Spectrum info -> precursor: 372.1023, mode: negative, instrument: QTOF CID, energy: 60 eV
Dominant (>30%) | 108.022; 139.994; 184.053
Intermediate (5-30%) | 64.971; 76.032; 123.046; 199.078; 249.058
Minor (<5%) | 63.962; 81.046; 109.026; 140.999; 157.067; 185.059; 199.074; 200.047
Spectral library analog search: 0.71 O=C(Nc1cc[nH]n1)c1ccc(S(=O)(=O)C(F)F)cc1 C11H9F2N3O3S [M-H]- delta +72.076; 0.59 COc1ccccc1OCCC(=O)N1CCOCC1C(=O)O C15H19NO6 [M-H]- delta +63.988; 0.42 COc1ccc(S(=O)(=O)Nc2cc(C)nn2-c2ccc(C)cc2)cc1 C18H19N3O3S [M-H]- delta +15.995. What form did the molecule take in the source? [M-H]-. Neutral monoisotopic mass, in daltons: 373.1096. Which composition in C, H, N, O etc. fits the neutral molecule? C18H19N3O4S. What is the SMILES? COc1ccc(Oc2ccc(S(=O)(=O)NCc3ccnn3C)cc2)cc1.
